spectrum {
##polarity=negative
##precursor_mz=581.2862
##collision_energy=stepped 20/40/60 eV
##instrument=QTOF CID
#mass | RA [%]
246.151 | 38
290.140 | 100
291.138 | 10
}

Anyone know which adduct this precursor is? [2M-H]-
Composition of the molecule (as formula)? C16H21NO4
Connectivity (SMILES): COC1C(C)C(NC(=O)c2cccc(C(=O)O)c2)C1(C)C
